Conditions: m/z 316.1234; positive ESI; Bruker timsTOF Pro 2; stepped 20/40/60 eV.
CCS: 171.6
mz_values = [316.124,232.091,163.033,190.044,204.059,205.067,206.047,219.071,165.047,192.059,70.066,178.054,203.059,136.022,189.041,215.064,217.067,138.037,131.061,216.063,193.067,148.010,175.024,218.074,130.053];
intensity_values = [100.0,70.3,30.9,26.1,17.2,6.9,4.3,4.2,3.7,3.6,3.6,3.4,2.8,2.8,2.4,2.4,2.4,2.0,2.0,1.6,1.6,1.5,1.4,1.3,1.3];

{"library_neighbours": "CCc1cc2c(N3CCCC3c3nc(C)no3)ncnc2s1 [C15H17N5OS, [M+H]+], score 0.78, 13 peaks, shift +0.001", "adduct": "[M+H]+", "formula": "C15H17N5OS", "fragments": "232.091 C12H14N3S+, 204.059 C10H10N3S+, 192.059 C9H10N3S+, 190.044 C9H8N3S+, 165.047 C8H9N2S+, 163.033 C8H7N2S+, 70.066 C4H8N+", "smiles": "C1(c2nc(C)no2)CCCN1c1ncnc2sc(C)c(C)c12"}
